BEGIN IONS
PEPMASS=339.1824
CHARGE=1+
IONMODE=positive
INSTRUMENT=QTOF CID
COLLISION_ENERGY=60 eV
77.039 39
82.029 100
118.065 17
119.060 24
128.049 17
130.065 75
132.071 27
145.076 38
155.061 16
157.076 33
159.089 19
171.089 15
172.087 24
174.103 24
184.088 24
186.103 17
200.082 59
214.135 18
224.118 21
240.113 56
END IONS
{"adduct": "[M+H]+", "formula": "C19H22N4O2", "fragments": "240.113 C14H14N3O+, 200.082 C11H10N3O+, 157.076 C10H9N2+, 82.029 C4H4NO+, 77.039 C6H5+", "smiles": "Cc1cc(C(=O)Nc2c(C)c(C(C)(C)C)nn2-c2ccccc2)on1", "name": "N-(3-tert-butyl-4-methyl-1-phenyl-1H-pyrazol-5-yl)-3-methyl-1,2-oxazole-5-carboxamide"}
